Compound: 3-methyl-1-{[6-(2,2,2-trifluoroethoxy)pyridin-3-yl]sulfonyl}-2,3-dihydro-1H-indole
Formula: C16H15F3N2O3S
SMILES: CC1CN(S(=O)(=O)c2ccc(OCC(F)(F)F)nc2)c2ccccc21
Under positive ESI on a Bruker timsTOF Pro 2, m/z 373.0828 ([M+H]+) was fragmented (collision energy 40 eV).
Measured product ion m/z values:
117.0579:8 118.0660:17 132.0815:33 157.0339:5 158.0416:2[C7H6F2NO+] 177.0400:100 193.0355:2 194.0426:5 242.0097:56[C7H7F3NO3S+]
Collision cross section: 180.3
